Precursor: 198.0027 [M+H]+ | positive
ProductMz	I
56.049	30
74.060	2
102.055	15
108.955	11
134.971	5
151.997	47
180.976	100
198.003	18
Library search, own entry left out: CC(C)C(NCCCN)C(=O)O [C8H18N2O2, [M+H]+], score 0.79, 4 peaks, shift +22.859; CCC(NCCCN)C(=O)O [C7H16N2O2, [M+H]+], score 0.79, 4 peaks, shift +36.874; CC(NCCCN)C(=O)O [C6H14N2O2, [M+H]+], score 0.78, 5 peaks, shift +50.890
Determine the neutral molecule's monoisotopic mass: 196.9955
Give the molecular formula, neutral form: C5H11NO2Se
Loss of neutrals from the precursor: H3N (ammonia) to 180.976, CH2O2 (formic acid (or H2O + CO)) to 151.997
Biosynthetic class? Amino acids and Peptides / Small peptides / Aminoacids
SMILES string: C[Se]CCC(N)C(=O)O
What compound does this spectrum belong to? L-selenomethionine
Instrument: Orbitrap ID-X
Which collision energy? 15% (normalized)
